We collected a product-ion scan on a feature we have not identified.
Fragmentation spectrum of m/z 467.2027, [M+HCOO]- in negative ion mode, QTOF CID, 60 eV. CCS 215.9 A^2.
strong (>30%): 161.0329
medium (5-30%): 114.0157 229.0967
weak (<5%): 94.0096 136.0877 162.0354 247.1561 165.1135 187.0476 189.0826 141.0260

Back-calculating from [M+HCOO]-, 467.2027 - 44.9982 yields a neutral mass of 422.2045 Da.
Elemental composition C20H25F3N6O (+0.7 ppm, RDBE 10), picked from 121 formulas within 10 ppm.
Breaking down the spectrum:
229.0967 C11H12F3N2-, loss of C10H14N4O3
161.0329 C6H4F3N2-, loss of C15H22N4O3
136.0877 C7H10N3-, loss of C14H16F3N3O3
For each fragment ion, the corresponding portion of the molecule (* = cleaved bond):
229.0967 *C1CCN(c2ccc(C(F)(F)F)cn2)CC1
161.0329 *N(*)c1ccc(C(F)(F)F)cn1
136.0877 *c1nnc2n1CCCCC2
Output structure C1CN(c2ccc(C(F)(F)F)cn2)CCC1C(=O)NCc1nnc2n1CCCCC2, formula C20H25F3N6O.
